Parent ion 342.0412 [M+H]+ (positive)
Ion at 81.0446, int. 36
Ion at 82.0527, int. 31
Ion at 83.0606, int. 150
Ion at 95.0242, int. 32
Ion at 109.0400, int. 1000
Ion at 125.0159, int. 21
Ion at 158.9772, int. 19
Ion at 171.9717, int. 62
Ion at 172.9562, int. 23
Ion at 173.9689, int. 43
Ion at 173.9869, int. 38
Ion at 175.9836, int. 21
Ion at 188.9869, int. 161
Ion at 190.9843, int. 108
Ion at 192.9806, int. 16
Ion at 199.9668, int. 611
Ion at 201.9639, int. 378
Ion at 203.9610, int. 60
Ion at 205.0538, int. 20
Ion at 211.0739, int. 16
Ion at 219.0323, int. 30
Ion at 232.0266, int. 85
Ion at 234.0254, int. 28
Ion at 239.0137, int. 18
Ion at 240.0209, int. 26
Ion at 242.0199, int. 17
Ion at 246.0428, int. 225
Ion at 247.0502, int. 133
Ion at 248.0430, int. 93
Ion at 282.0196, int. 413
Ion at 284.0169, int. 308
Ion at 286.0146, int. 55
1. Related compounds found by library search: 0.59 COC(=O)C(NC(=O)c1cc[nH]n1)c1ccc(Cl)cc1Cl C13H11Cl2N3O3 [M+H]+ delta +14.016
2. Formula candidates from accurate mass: C9H16Cl2F3N3OS (-1.2 ppm), C14H13Cl2N3O3 (+1.5 ppm), C11H9FN5O5P (+4.1 ppm), C10H14ClF5NO2P (-9.3 ppm); 114 CHNOPSFCl formulas within 10 ppm
3. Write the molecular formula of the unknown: C14H13Cl2N3O3
4. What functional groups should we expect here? ester, amide, methoxy, benzene ring, pyrazole, aryl chloride
5. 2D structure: COC(=O)C(NC(=O)c1ccnn1C)c1ccc(Cl)cc1Cl
6. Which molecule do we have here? methyl 2-(2,4-dichlorophenyl)-2-[(1-methyl-1H-pyrazol-5-yl)formamido]acetate
7. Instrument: Bruker timsTOF Pro 2
8. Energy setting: 40 eV
9. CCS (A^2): 181.9
